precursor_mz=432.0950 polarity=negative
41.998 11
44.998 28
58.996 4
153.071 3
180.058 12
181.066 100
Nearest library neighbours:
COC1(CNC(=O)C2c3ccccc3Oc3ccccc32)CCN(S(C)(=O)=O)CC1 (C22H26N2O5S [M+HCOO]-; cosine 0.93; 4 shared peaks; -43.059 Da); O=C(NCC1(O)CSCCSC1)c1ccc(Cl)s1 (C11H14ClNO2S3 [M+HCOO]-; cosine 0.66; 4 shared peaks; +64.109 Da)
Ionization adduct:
[M+HCOO]-
Formula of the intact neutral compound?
C20H21NO3S2
Identify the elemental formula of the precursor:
C21H22NO5S2-
Note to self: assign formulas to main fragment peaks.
181.066 C13H9O-, 180.058 C13H8O-, 58.996 C2H3S-, 41.998 CNO-
Compound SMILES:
c1cccc2c1C(C(=O)NCC1(O)CSCCSC1)c1ccccc1O2
Compound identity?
N-[(6-hydroxy-1,4-dithiepan-6-yl)methyl]-9H-xanthene-9-carboxamide
MS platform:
Orbitrap ID-X
Collision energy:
NCE 60%
